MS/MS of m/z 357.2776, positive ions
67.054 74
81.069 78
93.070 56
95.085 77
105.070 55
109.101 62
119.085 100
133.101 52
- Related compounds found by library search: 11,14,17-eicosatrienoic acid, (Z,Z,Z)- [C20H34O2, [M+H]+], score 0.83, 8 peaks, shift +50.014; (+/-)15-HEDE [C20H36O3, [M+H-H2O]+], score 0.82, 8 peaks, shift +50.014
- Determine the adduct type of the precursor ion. [M+H-2H2O]+
- Enter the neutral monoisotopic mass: 392.2927
- So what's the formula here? C24H40O4
- What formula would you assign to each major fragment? 133.101 C10H13+, 119.085 C9H11+, 109.101 C8H13+, 105.070 C8H9+, 95.085 C7H11+, 93.070 C7H9+, 81.069 C6H9+, 67.054 C5H7+
- Into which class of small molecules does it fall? Lipids and lipid-like molecules > Steroids and steroid derivatives
- Structure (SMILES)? CC(CCC(=O)O)C1CCC2C3C(O)CC4CCCCC4(C)C3CC(O)C12C
- What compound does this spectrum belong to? Isodeoxycholic acid
- Which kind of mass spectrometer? Orbitrap ID-X
- Energy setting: NCE 60
